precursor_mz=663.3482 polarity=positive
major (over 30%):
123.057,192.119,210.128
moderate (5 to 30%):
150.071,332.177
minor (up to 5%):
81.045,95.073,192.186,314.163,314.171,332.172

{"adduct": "[2M+H]+", "neutral_mass": "331.1696", "formula": "C18H22FN3O2", "precursor_ion": "C36H45F2N6O4+", "rdbe": "9", "smiles": "O=C(CCc1cnc[nH]1)N1CCC(O)(Cc2ccccc2F)CC1", "instrument": "Bruker timsTOF Pro 2", "collision_energy": "60 eV", "ccs": "287.7"}
